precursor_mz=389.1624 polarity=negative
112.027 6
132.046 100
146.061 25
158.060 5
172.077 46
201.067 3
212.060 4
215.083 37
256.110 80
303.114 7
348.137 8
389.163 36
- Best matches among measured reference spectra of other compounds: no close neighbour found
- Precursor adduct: [M-H]-
- What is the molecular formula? C22H22N4O3
- Assign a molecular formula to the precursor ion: C22H21N4O3-
- Detected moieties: amide; lactam; benzene ring
- Can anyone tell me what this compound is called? (2R)-N-[1-(3-methyl-1,2,4-oxadiazol-5-yl)ethyl]-2-(1-oxo-2,3-dihydro-1H-isoindol-2-yl)-3-phenylpropanamide
- Molecular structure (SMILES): Cc1noc(C(C)NC(=O)C(Cc2ccccc2)N2Cc3ccccc3C2=O)n1
- MS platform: Bruker timsTOF Pro 2
- CE: 20/40/60 eV combined
- CCS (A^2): 196.5
